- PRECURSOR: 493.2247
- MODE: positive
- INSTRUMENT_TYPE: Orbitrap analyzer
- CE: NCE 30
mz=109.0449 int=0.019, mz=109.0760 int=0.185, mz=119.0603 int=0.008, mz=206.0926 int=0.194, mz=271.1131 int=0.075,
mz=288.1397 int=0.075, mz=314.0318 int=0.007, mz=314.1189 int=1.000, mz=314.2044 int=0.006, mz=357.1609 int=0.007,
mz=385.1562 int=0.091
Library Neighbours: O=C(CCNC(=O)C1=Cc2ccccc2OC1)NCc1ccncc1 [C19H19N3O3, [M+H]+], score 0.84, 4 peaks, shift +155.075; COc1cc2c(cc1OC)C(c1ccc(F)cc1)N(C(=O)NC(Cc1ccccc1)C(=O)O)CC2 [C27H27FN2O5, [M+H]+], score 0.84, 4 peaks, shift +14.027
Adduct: [M+H]+
Formula: C27H29FN4O4
Groups: amide, methoxy, urea, benzene ring, pyridine, aryl fluoride
Smiles: COc1cc2c(cc1OC)C(c1ccc(F)cc1)N(C(=O)NC(C)C(=O)NCc1ccccn1)CC2
